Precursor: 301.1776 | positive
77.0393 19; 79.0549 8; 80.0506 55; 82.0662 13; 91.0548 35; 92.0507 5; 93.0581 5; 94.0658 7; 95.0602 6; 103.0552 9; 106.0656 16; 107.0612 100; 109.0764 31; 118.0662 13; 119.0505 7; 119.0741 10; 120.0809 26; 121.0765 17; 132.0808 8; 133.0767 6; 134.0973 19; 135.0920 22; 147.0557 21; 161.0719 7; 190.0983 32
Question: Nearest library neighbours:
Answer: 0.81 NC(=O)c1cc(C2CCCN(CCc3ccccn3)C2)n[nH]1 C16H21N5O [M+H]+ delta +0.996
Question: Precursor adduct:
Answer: [M+H]+
Question: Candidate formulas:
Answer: C15H20N6O (+1.5 ppm), C14H25ClN4O (-4.5 ppm), C10H20F4N6 (+5.9 ppm); 22 CHNOPSFCl formulas within 10 ppm
Question: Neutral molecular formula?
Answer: C15H20N6O
Question: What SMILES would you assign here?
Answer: Cc1cnc(CN2CCCC(c3cc(C(N)=O)[nH]n3)C2)cn1
Question: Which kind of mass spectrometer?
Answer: Bruker timsTOF Pro 2
Question: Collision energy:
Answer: 60 eV
Question: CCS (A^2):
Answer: 173.7
